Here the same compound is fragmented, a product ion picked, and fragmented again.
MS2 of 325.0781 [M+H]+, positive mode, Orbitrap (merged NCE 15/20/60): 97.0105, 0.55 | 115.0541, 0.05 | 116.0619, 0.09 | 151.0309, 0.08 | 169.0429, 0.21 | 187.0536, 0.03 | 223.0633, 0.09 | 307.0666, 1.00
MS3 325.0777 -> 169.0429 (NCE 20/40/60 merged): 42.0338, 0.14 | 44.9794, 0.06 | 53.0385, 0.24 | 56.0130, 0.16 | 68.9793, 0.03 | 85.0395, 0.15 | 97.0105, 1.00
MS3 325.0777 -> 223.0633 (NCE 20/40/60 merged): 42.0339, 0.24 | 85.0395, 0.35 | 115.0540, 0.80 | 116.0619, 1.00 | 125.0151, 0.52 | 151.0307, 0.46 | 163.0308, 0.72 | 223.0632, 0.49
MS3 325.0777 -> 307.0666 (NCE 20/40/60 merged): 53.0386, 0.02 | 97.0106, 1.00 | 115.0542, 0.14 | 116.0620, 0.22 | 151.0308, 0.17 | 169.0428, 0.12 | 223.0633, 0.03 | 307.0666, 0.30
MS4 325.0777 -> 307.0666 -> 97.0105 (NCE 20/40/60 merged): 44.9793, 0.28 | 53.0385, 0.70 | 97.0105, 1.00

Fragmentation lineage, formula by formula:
C15H18ClN2O2S+ -(C8H9ClO)-> C7H9N2OS+
C15H18ClN2O2S+ -(C4H6OS)-> C11H12ClN2O+
C15H18ClN2O2S+ -(H2O)-> C15H16ClN2OS+ -(C10H11ClN2O)-> C5H5S+
Give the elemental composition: C15H17ClN2O2S
Give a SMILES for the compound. O=C(NCCC(O)c1cccc(Cl)c1)NCc1cccs1
